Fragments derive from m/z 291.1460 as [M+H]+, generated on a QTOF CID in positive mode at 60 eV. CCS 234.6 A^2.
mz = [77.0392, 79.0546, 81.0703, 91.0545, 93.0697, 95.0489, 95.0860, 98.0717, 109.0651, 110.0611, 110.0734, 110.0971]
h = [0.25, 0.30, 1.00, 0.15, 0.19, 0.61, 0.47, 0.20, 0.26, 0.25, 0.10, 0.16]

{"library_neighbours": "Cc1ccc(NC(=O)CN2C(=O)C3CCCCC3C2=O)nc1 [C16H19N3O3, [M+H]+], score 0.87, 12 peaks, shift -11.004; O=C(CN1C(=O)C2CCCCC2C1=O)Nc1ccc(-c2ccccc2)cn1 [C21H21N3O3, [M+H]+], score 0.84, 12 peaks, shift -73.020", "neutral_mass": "290.1379", "formula": "C14H18N4O3", "smiles": "Cn1ccc(NC(=O)CN2C(=O)C3CCCCC3C2=O)n1", "name": "2-(1,3-dioxo-octahydro-1H-isoindol-2-yl)-N-(1-methyl-1H-pyrazol-3-yl)acetamide"}
